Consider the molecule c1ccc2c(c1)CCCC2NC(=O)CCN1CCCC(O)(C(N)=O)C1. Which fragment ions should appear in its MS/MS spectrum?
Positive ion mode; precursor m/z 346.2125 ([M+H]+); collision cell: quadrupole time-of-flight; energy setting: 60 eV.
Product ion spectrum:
82.0661 [34] C5H8N+
91.0553 [35] C7H7+
110.0610 [25] C6H8NO+
112.0764 [100] C6H10NO+
116.0628 [10] C9H8+
131.0862 [47] C10H11+
139.0875 [84] C7H11N2O+
157.0979 [25] C7H13N2O2+
Collision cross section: 189.9
